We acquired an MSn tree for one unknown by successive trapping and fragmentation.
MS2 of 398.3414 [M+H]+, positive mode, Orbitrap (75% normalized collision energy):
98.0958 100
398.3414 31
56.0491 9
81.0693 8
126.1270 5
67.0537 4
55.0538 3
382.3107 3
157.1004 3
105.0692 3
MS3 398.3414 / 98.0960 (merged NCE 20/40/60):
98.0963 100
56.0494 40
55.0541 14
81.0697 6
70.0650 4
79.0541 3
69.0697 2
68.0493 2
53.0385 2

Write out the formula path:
C27H44NO+, minus C21H32O gives C6H12N+
FORMULA: C27H43NO
SMILES: C1CC2C(CC=C3CC(O)CCC32C)C2CC3C(C(C)C4CCC(C)CN43)C12C
NAME: Solanidine
